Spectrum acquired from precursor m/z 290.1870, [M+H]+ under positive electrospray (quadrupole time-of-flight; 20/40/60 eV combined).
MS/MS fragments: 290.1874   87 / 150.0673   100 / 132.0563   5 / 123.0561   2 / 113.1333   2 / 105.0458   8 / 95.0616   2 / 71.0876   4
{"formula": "C16H23N3O2", "name": "6-methyl-3-[5-(2-methylheptan-4-yl)-1,2,4-oxadiazol-3-yl]-1,2-dihydropyridin-2-one", "smiles": "CCCC(CC(C)C)c1nc(-c2ccc(C)[nH]c2=O)no1"}
